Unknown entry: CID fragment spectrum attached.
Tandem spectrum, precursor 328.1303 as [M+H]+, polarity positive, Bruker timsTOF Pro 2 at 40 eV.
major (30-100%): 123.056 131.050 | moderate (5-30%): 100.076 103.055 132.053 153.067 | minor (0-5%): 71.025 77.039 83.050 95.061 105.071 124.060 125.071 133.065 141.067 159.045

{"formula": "C17H17N3O4", "smiles": "O=C(Cc1coc2ccccc12)NC1(c2ncon2)CCOCC1", "name": "2-(1-benzofuran-3-yl)-N-[4-(1,2,4-oxadiazol-3-yl)oxan-4-yl]acetamide"}
